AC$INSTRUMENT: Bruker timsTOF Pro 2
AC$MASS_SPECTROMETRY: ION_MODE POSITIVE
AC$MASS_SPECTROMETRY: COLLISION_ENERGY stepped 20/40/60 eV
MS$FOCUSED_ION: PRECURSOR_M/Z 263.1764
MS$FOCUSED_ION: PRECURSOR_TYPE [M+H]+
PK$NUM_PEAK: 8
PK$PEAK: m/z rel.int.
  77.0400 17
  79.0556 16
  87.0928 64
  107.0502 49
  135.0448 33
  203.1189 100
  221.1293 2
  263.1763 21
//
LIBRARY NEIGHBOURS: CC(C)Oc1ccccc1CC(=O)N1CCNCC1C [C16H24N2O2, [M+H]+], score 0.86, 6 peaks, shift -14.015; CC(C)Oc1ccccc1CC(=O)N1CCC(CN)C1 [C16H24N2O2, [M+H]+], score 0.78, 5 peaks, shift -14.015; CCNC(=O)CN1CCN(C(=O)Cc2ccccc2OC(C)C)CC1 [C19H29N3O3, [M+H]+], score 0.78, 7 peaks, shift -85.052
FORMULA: C15H22N2O2
DIAGNOSTIC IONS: 77.0400 = phenyl
GROUPS: amide; secondary amine; benzene ring; piperazine
SMILES: CC(C)Oc1ccccc1CC(=O)N1CCNCC1
